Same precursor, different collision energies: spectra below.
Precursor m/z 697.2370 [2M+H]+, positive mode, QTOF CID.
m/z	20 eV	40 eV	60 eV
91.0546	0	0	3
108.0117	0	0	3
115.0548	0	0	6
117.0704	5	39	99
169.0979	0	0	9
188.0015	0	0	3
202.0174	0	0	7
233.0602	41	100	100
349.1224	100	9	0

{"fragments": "117.0704 C9H9+", "formula": "C17H20N2O4S", "name": "N-(2,3-dihydro-1H-inden-1-yl)-5-(dimethylsulfamoyl)-N-methylfuran-3-carboxamide", "smiles": "CN(C(=O)c1coc(S(=O)(=O)N(C)C)c1)C1CCc2ccccc21"}
